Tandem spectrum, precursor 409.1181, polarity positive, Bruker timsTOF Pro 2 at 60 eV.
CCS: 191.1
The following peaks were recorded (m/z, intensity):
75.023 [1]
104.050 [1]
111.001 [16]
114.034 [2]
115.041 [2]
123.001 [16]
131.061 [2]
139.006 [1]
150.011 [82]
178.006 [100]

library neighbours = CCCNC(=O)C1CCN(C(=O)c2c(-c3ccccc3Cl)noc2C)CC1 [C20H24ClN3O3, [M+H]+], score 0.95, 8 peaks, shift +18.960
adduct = [M+H]+
candidate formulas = C20H17ClN6O2 (+1.6 ppm), C25H19ClF2O (+3.9 ppm), C20H14F2N6O2 (-9.3 ppm); 208 CHNOPSFCl formulas within 10 ppm
formula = C20H17ClN6O2
fragments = 178.006 C9H5ClNO+; 150.011 C8H5ClN+; 111.001 C6H4Cl+
rdbe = 15
smiles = CCc1onc(-c2ccccc2Cl)c1C(=O)NCc1nnnn1-c1ccccc1
name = 3-(2-chlorophenyl)-5-ethyl-N-[(1-phenyl-1H-1,2,3,4-tetrazol-5-yl)methyl]-1,2-oxazole-4-carboxamide
